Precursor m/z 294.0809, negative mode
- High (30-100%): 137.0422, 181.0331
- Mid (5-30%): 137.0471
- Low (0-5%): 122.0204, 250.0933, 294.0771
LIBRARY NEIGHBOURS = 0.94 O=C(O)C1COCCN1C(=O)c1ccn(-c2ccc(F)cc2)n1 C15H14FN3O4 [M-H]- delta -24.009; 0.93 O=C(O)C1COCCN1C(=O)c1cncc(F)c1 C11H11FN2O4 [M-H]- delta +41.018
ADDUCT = [M-H]-
FORMULA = C14H17NO4S
FRAGMENTS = 137.0422 C8H9S-; 122.0204 C7H6S-
GROUPS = carboxylic acid; amide; thioether; benzene ring; morpholine
SMILES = CSCc1ccc(C(=O)N2CCOCC2C(=O)O)cc1
INSTRUMENT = Bruker timsTOF Pro 2
COLLISION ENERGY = 20/40/60 eV combined
CCS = 173.9
